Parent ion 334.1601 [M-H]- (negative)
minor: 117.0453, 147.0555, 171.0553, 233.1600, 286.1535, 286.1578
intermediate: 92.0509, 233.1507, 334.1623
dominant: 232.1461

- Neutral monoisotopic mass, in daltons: 335.1667
- Identify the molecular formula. C17H25N3O2S
- For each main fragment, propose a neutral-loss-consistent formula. 232.1461 C13H18N3O-, 147.0555 C8H7N2O-, 92.0509 C6H6N-
- Which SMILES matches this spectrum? O=C(Nc1ccc(C(=O)NCCN2CCCC2)cc1)C(C)SC
- Instrument: Bruker timsTOF Pro 2
- Energy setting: stepped 20/40/60 eV
- CCS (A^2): 196.7
